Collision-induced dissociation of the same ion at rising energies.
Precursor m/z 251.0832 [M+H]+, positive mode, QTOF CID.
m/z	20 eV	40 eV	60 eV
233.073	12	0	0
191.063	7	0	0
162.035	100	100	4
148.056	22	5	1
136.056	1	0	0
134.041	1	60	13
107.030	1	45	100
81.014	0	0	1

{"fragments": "233.073 C12H10FN2O2+, 162.035 C9H5FNO+, 134.041 C8H5FN+", "formula": "C12H11FN2O3", "smiles": "O=C(O)CCNC(=O)c1cc2c(F)cccc2[nH]1"}
